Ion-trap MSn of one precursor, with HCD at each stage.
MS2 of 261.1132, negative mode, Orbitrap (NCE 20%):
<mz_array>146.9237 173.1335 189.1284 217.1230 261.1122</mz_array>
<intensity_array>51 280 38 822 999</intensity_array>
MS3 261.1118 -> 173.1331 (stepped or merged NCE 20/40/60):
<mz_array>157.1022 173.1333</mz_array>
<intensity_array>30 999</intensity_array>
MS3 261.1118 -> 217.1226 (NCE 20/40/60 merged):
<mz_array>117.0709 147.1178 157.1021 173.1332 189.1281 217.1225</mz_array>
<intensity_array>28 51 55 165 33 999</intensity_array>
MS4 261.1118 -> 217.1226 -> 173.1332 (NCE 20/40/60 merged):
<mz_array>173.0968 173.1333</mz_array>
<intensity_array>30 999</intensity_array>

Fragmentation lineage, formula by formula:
C15H17O4- -(C2O4)-> C13H17-
C15H17O4- -(CO2)-> C14H17O2- -(CO2)-> C13H17-
Give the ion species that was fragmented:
[M-H]-
Write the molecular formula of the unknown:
C15H18O4
Library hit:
pentalenolactone E
Annotation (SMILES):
C=C1C(=O)OCC2C(C(=O)O)=CC3CC(C)(C)CC132
